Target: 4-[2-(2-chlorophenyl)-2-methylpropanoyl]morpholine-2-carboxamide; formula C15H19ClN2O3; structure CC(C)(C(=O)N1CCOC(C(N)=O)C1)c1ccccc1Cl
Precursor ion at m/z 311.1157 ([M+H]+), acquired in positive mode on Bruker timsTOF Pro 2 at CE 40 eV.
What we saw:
peak_mz      Relative
86.060       0.05
125.016      1.00
153.047      0.18
